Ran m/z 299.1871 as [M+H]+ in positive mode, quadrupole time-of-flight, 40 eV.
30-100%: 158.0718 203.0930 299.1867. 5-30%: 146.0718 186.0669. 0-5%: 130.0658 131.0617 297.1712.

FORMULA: C17H22N4O
SMILES: c1cnn(CC(=O)NC2CCC(C)CC2)c1-c1cccnc1
NAME: N-(4-methylcyclohexyl)-2-[5-(pyridin-3-yl)-1H-pyrazol-1-yl]acetamide
